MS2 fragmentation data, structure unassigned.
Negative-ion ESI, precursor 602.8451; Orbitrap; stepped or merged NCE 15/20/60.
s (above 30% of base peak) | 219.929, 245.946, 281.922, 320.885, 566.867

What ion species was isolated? [M+Cl]-. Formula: C16H16Cl4N2O4S4. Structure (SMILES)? O=S(=O)(NCCSSCCNS(=O)(=O)c1cc(Cl)ccc1Cl)c1cc(Cl)ccc1Cl. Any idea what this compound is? KC7f2.
